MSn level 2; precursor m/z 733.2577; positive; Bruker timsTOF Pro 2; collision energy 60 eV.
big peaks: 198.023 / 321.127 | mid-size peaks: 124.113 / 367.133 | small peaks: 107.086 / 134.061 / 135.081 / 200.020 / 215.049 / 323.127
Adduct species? [2M+H]+
Which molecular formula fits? C17H22N2O5S
Rings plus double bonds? 8
Translate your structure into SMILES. CNS(=O)(=O)c1ccc(C(=O)N2C(C(=O)O)CC3CCCCC32)cc1
Any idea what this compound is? 1-[4-(methylsulfamoyl)benzoyl]-octahydro-1H-indole-2-carboxylic acid
